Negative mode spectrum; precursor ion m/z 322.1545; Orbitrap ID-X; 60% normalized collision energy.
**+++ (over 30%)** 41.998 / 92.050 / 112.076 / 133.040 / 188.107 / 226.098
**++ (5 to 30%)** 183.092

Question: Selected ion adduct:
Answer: [M-H]-
Question: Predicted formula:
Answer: C19H21N3O2
Question: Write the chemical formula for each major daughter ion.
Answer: 188.107 C12H14NO-; 133.040 C7H5N2O-; 112.076 C6H10NO-; 92.050 C6H6N-; 41.998 CNO-
Question: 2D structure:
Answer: Cc1ccnc(NC(=O)c2cccc(NC(=O)C3CCCC3)c2)c1
